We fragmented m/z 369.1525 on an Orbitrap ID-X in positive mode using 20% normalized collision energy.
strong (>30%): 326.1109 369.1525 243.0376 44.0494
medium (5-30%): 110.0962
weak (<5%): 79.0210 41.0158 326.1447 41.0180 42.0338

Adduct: [M+H]+
Neutral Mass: 368.1460
Candidate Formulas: C15H24N6OS2 (-0.2 ppm), C17H19F3N4O2 (-2.1 ppm), C10H19F3N10S (-4.0 ppm), C16H26F2O5S (-4.6 ppm); 46 CHNOPSFCl formulas within 5 ppm
Formula: C17H19F3N4O2
Fragments: 326.1109 C15H15F3N3O2+; 243.0376 C10H6F3N2O2+; 110.0962 C7H12N+; 44.0494 C2H6N+
Groups: amide; tertiary amine; benzene ring; imidazole; trifluoromethyl
Smiles: n1(CC(F)(F)F)c(=O)[nH]c2cc(C(=O)NCC3=CCN(C)CC3)ccc21
